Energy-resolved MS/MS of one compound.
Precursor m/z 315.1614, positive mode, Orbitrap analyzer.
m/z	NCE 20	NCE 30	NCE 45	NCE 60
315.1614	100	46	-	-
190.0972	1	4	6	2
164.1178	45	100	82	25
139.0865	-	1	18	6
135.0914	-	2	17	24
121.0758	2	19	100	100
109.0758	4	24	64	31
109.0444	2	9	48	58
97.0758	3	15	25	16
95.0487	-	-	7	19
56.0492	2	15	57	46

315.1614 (C17H20FN4O+) is most intense at low collision energy but is overtaken by 121.0758 (C7H9N2+) at high collision energy.
1. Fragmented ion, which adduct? [M+H]+
2. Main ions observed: 164.1178 C9H14N3+, 135.0914 C8H11N2+, 121.0758 C7H9N2+, 109.0758 C6H9N2+, 109.0444 C7H6F+, 97.0758 C5H9N2+, 56.0492 C3H6N+
3. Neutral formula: C17H19FN4O
4. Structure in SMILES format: O=C(NCc1ccc(F)cc1)N1CCn2nc(C3CC3)cc2C1
